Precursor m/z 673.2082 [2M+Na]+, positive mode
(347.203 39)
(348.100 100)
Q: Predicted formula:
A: C14H19N3O4S
Q: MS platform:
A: Bruker timsTOF Pro 2
Q: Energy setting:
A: 60 eV
Q: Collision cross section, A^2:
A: 264.7
